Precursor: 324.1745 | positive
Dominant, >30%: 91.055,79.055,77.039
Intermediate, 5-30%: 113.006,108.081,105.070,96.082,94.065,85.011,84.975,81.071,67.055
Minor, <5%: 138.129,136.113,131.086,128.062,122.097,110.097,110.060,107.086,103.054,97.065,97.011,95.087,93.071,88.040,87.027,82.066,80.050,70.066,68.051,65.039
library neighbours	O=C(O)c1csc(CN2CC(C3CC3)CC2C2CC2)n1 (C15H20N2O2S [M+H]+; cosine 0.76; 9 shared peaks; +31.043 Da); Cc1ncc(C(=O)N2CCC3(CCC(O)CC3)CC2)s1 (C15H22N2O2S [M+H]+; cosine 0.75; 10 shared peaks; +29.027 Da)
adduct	[M+H]+
formula	C16H25N3O2S
fragments	94.065 C6H8N+; 91.055 C7H7+; 81.071 C6H9+; 79.055 C6H7+; 77.039 C6H5+
smiles	CCOC1CC(N(C)C(=O)c2snnc2CC)C12CCCC2
instrument	Bruker timsTOF Pro 2
collision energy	60 eV
ccs	174.6
